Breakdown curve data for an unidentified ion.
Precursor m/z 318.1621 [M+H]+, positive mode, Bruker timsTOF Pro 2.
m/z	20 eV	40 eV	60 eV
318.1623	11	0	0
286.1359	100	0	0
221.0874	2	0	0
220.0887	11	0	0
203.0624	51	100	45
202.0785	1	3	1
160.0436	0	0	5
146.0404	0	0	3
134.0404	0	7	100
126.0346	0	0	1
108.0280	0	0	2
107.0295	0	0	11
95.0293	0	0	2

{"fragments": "286.1359 C16H17FN3O+; 220.0887 C11H11FN3O+; 203.0624 C11H8FN2O+", "formula": "C17H20FN3O2", "smiles": "COC1CCCC1NC(=O)c1cc(-c2ccc(F)cc2)n(C)n1"}
